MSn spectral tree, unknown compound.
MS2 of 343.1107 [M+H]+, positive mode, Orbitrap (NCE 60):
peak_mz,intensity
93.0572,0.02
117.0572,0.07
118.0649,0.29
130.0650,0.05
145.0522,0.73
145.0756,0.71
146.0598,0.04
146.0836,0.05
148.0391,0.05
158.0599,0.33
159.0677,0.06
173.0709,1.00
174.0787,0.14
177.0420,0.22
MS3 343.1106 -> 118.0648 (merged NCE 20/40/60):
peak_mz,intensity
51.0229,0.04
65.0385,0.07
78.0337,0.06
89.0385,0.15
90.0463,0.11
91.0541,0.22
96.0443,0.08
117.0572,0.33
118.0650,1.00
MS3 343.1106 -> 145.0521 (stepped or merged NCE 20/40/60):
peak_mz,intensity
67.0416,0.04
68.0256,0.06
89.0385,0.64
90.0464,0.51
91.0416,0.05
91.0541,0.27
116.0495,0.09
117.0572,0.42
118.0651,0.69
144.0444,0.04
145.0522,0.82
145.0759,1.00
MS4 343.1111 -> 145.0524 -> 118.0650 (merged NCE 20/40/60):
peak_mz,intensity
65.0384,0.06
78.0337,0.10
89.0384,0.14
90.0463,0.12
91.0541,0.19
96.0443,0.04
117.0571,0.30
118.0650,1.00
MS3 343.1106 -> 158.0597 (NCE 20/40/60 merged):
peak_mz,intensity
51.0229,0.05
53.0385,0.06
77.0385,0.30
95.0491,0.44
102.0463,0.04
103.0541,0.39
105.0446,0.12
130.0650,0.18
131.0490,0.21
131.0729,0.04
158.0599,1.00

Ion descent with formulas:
C18H19N2O3S+ -(C10H11NO3S)-> C8H8N+
C18H19N2O3S+ -(C9H12NO2S)-> C9H7NO+
C18H19N2O3S+ -(C8H11NO2S)-> C10H8NO+
- Neutral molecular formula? C18H18N2O3S
- Connectivity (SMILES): Cc1ccc(C)c(S(=O)(=O)NCc2ccc(-c3ccco3)nc2)c1
